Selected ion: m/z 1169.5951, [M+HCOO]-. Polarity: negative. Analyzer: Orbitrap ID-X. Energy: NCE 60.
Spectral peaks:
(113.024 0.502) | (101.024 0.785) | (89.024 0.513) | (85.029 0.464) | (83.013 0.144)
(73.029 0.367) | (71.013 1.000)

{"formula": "C54H92O24", "fragments": "113.024 C5H5O3-; 101.024 C4H5O3-; 89.024 C3H5O3-; 85.029 C4H5O2-; 83.013 C4H3O2-; 73.029 C3H5O2-; 71.013 C3H3O2-", "class": "Steroidal glycosides", "np_class": "Terpenoids; Triterpenoids", "smiles": "CC(CCC(OC1OC(COC2OC(CO)C(O)C(O)C2O)C(O)C(O)C1O)C(C)(C)O)C1CCC2(C)C3CC=C4C(CCC(OC5OC(COC6OC(CO)C(O)C(O)C6O)C(O)C(O)C5O)C4(C)C)C3(C)C(O)CC12C", "name": "Mogroside IV-A", "main_genus": "Siraitia"}
